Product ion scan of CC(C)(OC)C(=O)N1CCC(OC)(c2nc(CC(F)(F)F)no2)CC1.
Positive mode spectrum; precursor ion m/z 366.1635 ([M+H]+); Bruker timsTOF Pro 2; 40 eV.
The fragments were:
* 73.066;0.15 <C4H9O+>
* 80.051;0.03
* 112.076;0.03 <C6H10NO+>
* 140.108;0.04 <C8H14NO+>
* 150.092;0.03
* 154.124;0.02 <C9H16NO+>
* 205.059;0.23 <C8H8F3N2O+>
* 232.070;0.26 <C9H9F3N3O+>
* 234.085;0.18 <C9H11F3N3O+>
* 245.090;0.03
* 274.117;0.05 <C12H15F3N3O+>
* 306.143;1.00 <C13H19F3N3O2+>
